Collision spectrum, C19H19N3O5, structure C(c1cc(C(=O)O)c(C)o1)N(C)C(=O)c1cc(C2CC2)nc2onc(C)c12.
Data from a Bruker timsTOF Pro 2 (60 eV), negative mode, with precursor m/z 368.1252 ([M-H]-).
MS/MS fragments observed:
90.0362 99
93.0349 126 C6H5O-
103.0423 97 C7H5N-
131.0364 72
132.0455 999 C8H6NO-
133.0528 525
134.0624 89 C8H8NO-
146.0617 275
171.0550 84
173.0709 132
187.0512 363
201.0667 244
201.0725 194
202.0754 190 C11H10N2O2-
213.0661 191
221.0747 74
Ion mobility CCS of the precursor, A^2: 193.2
